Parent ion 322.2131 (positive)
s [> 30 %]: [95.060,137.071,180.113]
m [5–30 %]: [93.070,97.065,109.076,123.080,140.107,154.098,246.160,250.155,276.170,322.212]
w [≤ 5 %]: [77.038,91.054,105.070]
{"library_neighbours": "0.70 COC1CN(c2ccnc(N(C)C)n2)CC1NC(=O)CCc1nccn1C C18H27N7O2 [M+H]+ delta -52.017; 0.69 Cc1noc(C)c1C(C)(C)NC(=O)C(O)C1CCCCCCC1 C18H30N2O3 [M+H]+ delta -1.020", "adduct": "[M+H]+", "candidate_formulas": "C10H27N9OS (-0.3 ppm), C14H28FN3O4 (-1.7 ppm), C17H27N3O3 (+1.8 ppm), C11H28N7O2P (+5.0 ppm), C12H25F2N7O (-9.5 ppm); 15 CHNOPSFCl formulas within 10 ppm", "formula": "C17H27N3O3", "fragments": "180.113 C9H14N3O+; 137.071 C7H9N2O+; 95.060 C5H7N2+", "smiles": "CCOC1CC(NC(=O)CCc2cncn2C)C12CCOCC2", "instrument": "Bruker timsTOF Pro 2", "collision_energy": "40 eV", "ccs": "174.0"}
